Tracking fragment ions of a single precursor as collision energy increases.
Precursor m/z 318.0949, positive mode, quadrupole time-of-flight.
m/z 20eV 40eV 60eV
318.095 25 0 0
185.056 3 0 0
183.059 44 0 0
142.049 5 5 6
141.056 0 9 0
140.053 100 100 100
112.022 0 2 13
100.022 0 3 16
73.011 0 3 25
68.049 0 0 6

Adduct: [M+H]+
Fragments: 183.059 C8H11N2OS+; 140.053 C7H10NS+; 100.022 C4H6NS+; 73.011 C3H5S+
Formula: C12H19N3O3S2
Smiles: Cc1csc(C(C)(C)NC(=O)N2CCS(=O)(=O)CC2)n1
Name: N-[2-(4-methyl-1,3-thiazol-2-yl)propan-2-yl]-1,1-dioxo-1lambda6-thiomorpholine-4-carboxamide
